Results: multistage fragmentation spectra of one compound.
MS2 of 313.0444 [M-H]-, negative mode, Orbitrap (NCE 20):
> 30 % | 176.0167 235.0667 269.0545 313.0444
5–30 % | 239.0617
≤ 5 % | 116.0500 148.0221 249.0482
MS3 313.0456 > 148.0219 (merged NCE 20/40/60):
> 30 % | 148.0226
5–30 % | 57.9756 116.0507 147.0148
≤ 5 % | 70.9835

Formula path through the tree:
C16H10FN2O2S- -(C8H4FNO2)-> C8H6NS-
Q: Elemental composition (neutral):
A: C16H11FN2O2S
Q: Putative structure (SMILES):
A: O=C1CSC2(C(=O)Nc3ccccc32)N1c1cccc(F)c1
